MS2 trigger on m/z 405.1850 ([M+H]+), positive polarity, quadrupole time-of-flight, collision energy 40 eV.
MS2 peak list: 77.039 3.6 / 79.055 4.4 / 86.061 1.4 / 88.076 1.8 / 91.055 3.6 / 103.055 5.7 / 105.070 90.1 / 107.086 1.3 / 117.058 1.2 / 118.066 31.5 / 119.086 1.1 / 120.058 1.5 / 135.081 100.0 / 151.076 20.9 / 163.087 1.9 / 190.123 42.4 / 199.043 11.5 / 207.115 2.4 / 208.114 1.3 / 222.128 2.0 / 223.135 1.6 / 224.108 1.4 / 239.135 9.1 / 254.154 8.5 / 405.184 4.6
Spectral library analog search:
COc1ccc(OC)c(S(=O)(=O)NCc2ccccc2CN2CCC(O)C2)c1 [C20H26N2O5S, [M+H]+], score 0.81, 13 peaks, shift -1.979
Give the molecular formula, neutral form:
C21H28N2O4S
Identity:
N-({2-[(3-hydroxypyrrolidin-1-yl)methyl]phenyl}methyl)-4-methoxy-2,6-dimethylbenzene-1-sulfonamide
Resolved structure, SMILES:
COc1cc(C)c(S(=O)(=O)NCc2ccccc2CN2CCC(O)C2)c(C)c1
